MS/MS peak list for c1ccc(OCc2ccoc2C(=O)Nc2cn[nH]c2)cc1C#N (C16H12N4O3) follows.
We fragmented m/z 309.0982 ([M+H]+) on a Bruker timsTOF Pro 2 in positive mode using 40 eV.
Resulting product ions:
> 190.0611 ... 0.21 (C9H8N3O2+)
> 173.0352 ... 0.37 (C9H5N2O2+)
> 172.0507 ... 0.14 (C9H6N3O+)
> 163.0510 ... 0.42
> 162.0662 ... 0.12 (C8H8N3O+)
> 161.0350 ... 0.06 (C8H5N2O2+)
> 146.0241 ... 0.06
> 145.0403 ... 0.12
> 136.0398 ... 0.26
> 134.0720 ... 0.06 (C7H8N3+)
> 134.0241 ... 0.31
> 122.0353 ... 1.00
> 118.0288 ... 0.10 (C7H4NO+)
> 117.0447 ... 0.09
> 109.0286 ... 0.14 (C6H5O2+)
> 107.0602 ... 0.07
> 94.0401 ... 0.08 (C4H4N3+)
CCS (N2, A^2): 171.6
